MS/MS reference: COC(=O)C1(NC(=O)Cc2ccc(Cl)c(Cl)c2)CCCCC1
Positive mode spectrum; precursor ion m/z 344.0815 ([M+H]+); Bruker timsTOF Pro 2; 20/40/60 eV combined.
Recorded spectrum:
         m/z    Abundance   annotation
     79.0544           26        C6H7+
     81.0699          117        C6H9+
     98.0967         1000      C6H12N+
    123.0000           24      C7H4Cl+
    141.0913           34     C8H13O2+
    158.1180           89    C8H16NO2+
    158.9769          226     C7H5Cl2+
    284.0609          342 C14H16Cl2NO+
    312.0554           27 C15H16Cl2NO2+
CCS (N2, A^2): 171.9
